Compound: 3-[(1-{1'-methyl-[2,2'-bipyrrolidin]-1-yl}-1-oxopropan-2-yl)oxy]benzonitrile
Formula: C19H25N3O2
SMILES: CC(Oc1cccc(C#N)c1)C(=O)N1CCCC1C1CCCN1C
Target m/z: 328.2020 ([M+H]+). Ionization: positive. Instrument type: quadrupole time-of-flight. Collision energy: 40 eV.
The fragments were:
strong (>30%): 84.0813
medium (5-30%): 79.0549 97.0890 110.0969 124.1126 126.0918 146.0608 209.1651 328.2034
weak (<5%): 82.0659 91.0548 96.0811 107.0859 138.1281 153.1390 166.1239
CCS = 174.1
